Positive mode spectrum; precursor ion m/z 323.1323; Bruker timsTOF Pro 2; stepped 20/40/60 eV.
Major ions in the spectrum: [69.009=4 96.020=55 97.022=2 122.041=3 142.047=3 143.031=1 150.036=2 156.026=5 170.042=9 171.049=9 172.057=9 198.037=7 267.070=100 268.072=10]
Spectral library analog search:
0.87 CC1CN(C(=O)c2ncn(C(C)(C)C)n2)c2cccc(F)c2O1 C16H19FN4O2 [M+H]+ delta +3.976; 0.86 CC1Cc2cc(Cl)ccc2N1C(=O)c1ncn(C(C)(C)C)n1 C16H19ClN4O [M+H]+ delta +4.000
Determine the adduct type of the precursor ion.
[M+H]+
Anyone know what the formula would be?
C15H16F2N4O2
Which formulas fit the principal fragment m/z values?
267.070 C11H9F2N4O2+; 172.057 C8H8F2NO+; 170.042 C8H6F2NO+
Which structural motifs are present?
amide, benzene ring, aryl fluoride
Molecule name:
4-(1-tert-butyl-1H-1,2,4-triazole-3-carbonyl)-7,8-difluoro-3,4-dihydro-2H-1,4-benzoxazine
Proposed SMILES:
CC(C)(C)n1cnc(C(=O)N2CCOc3c2ccc(F)c3F)n1
